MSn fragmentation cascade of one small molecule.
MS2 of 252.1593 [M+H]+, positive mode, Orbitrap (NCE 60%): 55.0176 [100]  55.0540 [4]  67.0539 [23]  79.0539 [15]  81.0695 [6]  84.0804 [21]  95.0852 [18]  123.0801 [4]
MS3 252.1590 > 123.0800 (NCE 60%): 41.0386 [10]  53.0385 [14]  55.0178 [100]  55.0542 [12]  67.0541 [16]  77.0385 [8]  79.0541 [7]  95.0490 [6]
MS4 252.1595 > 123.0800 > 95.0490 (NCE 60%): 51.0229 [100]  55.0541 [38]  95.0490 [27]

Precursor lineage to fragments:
C14H22NO3+ -(C6H11NO2)-> C8H11O+ -(C2H4)-> C6H7O+
- Which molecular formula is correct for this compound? C14H21NO3
- Structure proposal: O=C(NC1(C(=O)O)CCCC1)C1CC12CCCC2
